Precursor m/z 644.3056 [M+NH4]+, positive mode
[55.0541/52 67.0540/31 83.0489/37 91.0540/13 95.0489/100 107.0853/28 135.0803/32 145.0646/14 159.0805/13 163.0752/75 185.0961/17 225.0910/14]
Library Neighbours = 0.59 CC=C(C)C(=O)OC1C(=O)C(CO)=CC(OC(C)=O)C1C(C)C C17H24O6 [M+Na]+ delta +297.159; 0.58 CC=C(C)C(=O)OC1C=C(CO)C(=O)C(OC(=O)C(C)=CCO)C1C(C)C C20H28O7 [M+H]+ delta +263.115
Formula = C34H42O11
Class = Prenol lipids / Triterpenoids
Smiles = CC=C(C)C(=O)OC1C2(O)CC3=C4CC(=O)OC(c5ccoc5)C4(C)CCC3C(C)(C2=O)C(C(OC(C)=O)C(=O)OC)C1(C)C
Instrument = Orbitrap ID-X
Collision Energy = 60% (normalized)
